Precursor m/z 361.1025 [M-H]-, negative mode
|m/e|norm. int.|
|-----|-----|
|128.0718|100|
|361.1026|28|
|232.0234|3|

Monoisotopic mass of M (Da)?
362.1100
Which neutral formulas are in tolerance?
C17H21ClF2O4 (+0.4 ppm), C18H19FN2O3S (-0.7 ppm), C12H15N10O2P (-5.3 ppm), C15H18ClF3N4O (-6.5 ppm); 118 CHNOPSFCl formulas within 10 ppm
Formula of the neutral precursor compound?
C18H19FN2O3S
Fragment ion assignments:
232.0234 C12H7FNOS-, 128.0718 C6H10NO2-
Output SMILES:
O=C(O)C1CCCCN1C(=O)Cc1csc(Cc2ccc(F)cc2)n1
Instrument:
Bruker timsTOF Pro 2
Collision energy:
20/40/60 eV combined
Collision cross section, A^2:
194.5
